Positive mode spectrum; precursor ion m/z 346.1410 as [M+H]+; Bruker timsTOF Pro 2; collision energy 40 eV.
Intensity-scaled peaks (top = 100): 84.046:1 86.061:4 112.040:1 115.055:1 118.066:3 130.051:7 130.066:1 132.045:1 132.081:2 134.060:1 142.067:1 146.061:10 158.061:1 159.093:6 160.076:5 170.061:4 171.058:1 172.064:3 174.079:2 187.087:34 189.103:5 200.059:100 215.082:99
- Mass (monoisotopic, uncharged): 345.1325
- PRECURSOR_FORMULA: C17H20N3O5+
- Determine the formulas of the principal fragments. 215.082 C12H11N2O2+, 200.059 C11H8N2O2+, 187.087 C11H11N2O+
- Calculated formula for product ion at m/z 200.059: C11H8N2O2+
- Neutral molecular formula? C17H19N3O5
- How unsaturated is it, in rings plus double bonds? 10
- Contained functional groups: carboxylic acid, amide, methoxy, benzene ring, morpholine, pyrazole
- Structure, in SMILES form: COc1ccccc1-c1nn(C)cc1C(=O)N1CCOC(C(=O)O)C1
